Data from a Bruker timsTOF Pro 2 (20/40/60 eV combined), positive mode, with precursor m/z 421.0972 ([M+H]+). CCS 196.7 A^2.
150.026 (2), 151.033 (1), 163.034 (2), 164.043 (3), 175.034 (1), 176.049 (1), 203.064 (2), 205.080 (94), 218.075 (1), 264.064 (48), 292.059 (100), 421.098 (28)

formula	C19H18F2N4OS2
groups	amide, thioether, benzene ring, thiophene, pyrimidine, aryl fluoride
smiles	c1ccc(F)c(NC(=O)CSc2nc(N)c3c4c(sc3n2)CCCCC4)c1F
